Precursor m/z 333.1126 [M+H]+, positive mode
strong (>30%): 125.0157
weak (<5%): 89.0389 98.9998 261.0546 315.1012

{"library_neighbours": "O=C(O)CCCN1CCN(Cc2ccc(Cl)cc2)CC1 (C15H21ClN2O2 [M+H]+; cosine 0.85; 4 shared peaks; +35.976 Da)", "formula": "C16H17ClN4O2", "smiles": "n1(CC(C)(C)O)cnc2c(cnn2Cc2ccc(Cl)cc2)c1=O", "instrument": "Bruker timsTOF Pro 2", "collision_energy": "40 eV", "ccs": "180.7"}
